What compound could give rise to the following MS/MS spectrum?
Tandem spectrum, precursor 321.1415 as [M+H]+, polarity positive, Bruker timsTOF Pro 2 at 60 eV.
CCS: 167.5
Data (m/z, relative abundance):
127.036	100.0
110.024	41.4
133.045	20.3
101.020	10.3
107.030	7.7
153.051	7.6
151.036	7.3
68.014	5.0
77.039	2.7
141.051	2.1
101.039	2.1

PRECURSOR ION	C17H19F2N2O2+
FORMULA	C17H18F2N2O2
SMILES	Cc1ocnc1C(=O)NCC1(c2cccc(F)c2F)CCCC1
